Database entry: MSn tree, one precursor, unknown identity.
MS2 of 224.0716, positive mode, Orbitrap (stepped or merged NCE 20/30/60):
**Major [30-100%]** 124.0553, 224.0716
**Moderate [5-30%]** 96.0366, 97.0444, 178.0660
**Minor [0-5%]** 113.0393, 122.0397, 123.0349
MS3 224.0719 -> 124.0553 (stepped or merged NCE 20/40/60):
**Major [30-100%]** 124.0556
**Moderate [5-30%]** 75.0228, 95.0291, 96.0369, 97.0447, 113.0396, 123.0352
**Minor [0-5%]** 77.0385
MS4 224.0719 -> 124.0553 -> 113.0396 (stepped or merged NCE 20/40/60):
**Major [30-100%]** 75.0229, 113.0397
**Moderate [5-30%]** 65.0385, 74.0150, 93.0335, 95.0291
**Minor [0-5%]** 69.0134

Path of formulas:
C11H11FNO3+ -(C4H4O3)-> C7H7FN+
{"adduct": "[M+H]+", "formula": "C11H10FNO3", "smiles": "O=C(O)C1CC(=O)N(c2ccc(F)cc2)C1"}
